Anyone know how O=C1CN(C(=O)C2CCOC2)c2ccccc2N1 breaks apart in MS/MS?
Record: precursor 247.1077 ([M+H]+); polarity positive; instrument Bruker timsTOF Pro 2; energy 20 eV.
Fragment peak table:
149.0715 <100>
229.0982 <23>
99.0445 <18>
201.0668 <12>
121.0766 <11>
201.1033 <10>
247.1083 <8>
219.1141 <8>
Collision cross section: 153.2
